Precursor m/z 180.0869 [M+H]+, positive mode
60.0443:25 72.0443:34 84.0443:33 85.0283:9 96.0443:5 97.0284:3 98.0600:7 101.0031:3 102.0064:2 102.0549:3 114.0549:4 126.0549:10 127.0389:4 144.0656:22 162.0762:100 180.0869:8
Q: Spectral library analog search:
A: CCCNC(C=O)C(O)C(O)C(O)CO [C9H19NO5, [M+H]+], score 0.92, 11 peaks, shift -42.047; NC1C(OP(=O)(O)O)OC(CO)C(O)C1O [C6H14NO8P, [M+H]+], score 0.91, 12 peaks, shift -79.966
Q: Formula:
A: C6H13NO5
Q: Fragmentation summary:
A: 162.0762 C6H12NO4+; 144.0656 C6H10NO3+; 126.0549 C6H8NO2+; 98.0600 C5H8NO+; 85.0283 C4H5O2+; 84.0443 C4H6NO+; 72.0443 C3H6NO+; 60.0443 C2H6NO+
Q: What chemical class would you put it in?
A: Carbohydrates and carbohydrate conjugates
Q: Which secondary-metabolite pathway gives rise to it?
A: Carbohydrates; Aminosugars and aminoglycosides; Aminosugars
Q: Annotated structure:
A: NC(C=O)C(O)C(O)C(O)CO
Q: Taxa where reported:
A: Escherichia coli
Q: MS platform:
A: Orbitrap ID-X
Q: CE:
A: NCE 15
